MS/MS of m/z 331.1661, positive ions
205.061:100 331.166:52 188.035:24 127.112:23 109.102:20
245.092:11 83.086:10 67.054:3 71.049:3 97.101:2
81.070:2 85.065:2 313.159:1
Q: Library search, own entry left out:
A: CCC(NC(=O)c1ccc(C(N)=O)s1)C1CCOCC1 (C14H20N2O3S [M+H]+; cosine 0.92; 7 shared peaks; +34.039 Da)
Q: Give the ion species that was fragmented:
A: [M+H]+
Q: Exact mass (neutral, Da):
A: 330.1580
Q: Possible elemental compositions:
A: C18H22N2O4 (+2.6 ppm), C11H19FN8O3 (+7.3 ppm), C9H21F3N8S (+8.0 ppm); 48 CHNOPSFCl formulas within 10 ppm
Q: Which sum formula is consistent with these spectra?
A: C18H22N2O4
Q: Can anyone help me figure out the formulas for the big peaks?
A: 245.092 C13H13N2O3+; 205.061 C10H9N2O3+; 188.035 C10H6NO3+; 127.112 C8H15O+; 109.102 C8H13+
Q: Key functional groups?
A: amide, imide, benzene ring
Q: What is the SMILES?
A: CCC(NC(=O)c1ccc2c(c1)C(=O)N(C)C2=O)C1CCOCC1
Q: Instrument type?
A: Bruker timsTOF Pro 2
Q: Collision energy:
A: 20 eV
Q: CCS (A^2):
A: 182.2
